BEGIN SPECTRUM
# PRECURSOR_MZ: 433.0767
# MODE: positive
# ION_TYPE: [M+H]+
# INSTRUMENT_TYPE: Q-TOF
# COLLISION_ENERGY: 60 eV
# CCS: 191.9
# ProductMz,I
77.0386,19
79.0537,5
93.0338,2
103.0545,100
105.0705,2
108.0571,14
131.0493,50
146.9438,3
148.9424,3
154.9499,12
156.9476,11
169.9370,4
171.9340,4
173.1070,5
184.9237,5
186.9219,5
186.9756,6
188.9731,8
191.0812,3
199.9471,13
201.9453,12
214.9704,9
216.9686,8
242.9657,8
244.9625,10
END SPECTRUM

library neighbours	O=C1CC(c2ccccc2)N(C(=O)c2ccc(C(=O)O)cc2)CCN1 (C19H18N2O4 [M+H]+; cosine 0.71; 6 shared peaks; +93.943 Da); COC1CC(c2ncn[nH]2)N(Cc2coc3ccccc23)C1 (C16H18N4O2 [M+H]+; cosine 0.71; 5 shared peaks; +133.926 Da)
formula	C20H21BrN2O4
fragments	131.0493 C9H7O+; 103.0545 C8H7+; 77.0386 C6H5+
groups	amide, lactam, methoxy, benzene ring, aryl bromide
name	1-(4-bromo-3,5-dimethoxybenzoyl)-7-phenyl-1,4-diazepan-5-one
smiles	COc1cc(C(=O)N2CCNC(=O)CC2c2ccccc2)cc(OC)c1Br
